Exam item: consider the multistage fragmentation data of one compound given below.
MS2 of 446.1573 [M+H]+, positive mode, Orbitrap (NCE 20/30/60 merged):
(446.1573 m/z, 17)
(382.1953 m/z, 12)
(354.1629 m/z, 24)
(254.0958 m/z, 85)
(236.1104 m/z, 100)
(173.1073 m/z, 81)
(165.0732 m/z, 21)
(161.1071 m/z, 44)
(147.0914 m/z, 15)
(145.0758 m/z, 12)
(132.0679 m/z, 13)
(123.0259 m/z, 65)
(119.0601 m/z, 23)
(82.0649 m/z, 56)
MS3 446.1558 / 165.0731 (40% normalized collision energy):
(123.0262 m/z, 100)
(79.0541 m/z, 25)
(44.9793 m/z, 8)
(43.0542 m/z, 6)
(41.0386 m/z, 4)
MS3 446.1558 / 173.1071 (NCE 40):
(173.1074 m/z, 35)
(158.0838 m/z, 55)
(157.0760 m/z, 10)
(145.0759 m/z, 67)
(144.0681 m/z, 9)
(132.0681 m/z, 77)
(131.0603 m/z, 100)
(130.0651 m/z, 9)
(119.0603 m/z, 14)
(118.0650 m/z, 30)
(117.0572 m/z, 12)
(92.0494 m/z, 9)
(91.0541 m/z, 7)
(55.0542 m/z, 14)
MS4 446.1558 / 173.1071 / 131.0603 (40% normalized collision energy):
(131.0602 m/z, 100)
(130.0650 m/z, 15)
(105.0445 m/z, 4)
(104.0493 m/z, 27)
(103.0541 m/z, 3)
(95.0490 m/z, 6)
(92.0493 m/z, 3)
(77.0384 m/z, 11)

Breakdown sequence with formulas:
C22H28N3O3S2+, minus C12H15N3O3S gives C10H13S+
C22H28N3O3S2+, minus C11H15NO3S2 gives C11H13N2+, minus C3H6 gives C8H7N2+
1. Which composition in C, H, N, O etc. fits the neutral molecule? C22H27N3O3S2
2. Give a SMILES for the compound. CC(C)Sc1ccc(CC(=O)NCCN2c3ccccc3N(C3CC3)S2(=O)=O)cc1
